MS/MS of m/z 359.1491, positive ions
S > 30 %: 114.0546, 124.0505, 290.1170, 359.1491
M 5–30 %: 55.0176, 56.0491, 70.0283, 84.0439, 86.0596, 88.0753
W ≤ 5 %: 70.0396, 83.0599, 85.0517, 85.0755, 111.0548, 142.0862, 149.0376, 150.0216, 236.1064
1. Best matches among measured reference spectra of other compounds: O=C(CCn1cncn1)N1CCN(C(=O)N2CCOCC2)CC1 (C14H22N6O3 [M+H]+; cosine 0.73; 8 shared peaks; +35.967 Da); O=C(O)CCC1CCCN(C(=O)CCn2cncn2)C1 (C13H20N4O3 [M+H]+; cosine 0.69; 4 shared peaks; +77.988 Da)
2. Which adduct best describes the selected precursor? [M+H]+
3. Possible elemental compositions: C16H18F4N4O (+0.4 ppm), C13H22N6O4S (-1.4 ppm), C10H23FN6O5S (-4.6 ppm); 41 CHNOPSFCl formulas within 5 ppm
4. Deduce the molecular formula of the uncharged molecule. C13H22N6O4S
5. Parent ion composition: C13H23N6O4S+
6. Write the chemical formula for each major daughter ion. 290.1170 C11H20N3O4S+, 124.0505 C5H6N3O+, 55.0176 C3H3O+
7. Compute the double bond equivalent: 6
8. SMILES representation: O=C(CCn1cncn1)N1CCN(S(=O)(=O)N2CCOCC2)CC1
9. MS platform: Orbitrap ID-X
10. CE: merged NCE 20/30/60
